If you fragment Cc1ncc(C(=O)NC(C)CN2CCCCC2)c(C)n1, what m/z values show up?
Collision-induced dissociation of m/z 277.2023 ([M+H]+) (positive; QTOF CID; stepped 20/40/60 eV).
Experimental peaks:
80.050:7 86.097:5 107.061:14 126.129:7 135.056:57 192.114:100 277.203:69
CCS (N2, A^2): 169.9
